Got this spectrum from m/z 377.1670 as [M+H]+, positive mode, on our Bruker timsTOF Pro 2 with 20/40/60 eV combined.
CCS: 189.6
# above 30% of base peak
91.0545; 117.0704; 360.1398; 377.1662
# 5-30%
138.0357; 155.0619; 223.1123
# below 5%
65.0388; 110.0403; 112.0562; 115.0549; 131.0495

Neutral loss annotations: H3N (ammonia) to 360.1398. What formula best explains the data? C23H21FN2O2. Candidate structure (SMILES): NC(=O)c1cc(NC(=O)C(Cc2ccccc2)Cc2ccccc2)ccc1F.
